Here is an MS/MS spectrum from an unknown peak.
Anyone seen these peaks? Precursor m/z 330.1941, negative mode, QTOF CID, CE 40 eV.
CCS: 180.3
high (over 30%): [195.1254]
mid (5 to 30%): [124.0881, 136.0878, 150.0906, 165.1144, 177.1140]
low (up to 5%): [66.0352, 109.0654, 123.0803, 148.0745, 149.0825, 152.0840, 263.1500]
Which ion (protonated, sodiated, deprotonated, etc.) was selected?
[M-H]-
Elemental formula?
C17H25N5O2
Proposed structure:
CC(C)c1n[nH]c(C2CN(C(=O)CC(C)n3cccc3)CCO2)n1
